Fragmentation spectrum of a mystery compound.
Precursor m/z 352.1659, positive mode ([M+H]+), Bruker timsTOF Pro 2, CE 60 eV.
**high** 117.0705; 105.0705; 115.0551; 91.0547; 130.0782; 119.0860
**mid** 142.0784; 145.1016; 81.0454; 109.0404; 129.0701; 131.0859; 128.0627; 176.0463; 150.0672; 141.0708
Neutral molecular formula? C20H21N3O3. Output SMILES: Cc1ccc(C2(C(=O)Nc3cnc4onc(C)c4c3)CCOCC2)cc1. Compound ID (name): N-{3-methyl-[1,2]oxazolo[5,4-b]pyridin-5-yl}-4-(4-methylphenyl)oxane-4-carboxamide.
